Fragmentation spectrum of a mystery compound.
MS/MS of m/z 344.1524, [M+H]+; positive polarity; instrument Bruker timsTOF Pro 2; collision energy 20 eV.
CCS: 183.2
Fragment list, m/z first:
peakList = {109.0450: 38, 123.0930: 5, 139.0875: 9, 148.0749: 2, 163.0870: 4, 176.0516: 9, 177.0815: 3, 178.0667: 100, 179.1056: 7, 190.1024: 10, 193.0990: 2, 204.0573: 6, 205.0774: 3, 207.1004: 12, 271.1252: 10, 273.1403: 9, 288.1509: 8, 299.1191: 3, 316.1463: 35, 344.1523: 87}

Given [M+H]+, one obtains M = 344.1524 - 1.0073 = 343.1451 Da.
For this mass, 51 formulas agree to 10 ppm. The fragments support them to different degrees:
C14H19F2N5O3 -1.4 ppm, 98%
C17H18FN5O2 +2.0 ppm, 100%
C15H23FN3O3P -2.9 ppm, 98%
C12H21N7O3S +7.2 ppm, 100%
C14H22FN5O2S -7.9 ppm, 98%
The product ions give C17H18FN5O2 and C12H21N7O3S the same support; formula: C17H18FN5O2 (+2.0 ppm, RDBE 11).
Candidate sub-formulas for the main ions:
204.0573 C10H7FN3O+, loss of C7H12N2O
109.0450 C7H6F+, loss of C10H13N5O2; fluorobenzyl
Possible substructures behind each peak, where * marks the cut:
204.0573 *C(=O)c1cn(Cc2cccc(F)c2)nn1
109.0450 *Cc1cccc(F)c1
Taken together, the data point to O=C1NCC2C1CCCN2C(=O)c1cn(Cc2cccc(F)c2)nn1 (C17H18FN5O2).
A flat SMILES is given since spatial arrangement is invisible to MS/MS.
